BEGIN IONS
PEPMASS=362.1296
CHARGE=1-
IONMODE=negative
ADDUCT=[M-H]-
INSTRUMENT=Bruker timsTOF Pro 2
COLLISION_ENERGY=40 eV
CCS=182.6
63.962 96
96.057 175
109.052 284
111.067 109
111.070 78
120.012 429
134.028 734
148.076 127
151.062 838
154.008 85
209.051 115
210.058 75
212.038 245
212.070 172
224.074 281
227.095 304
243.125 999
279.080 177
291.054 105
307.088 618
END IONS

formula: C16H21N5O3S
smiles: n1cn(C)c(CN(C)C(=O)c2cc(S(=O)(=O)NC3CC3)ccc2C)n1
name: 5-(cyclopropylsulfamoyl)-N,2-dimethyl-N-[(4-methyl-4H-1,2,4-triazol-3-yl)methyl]benzamide
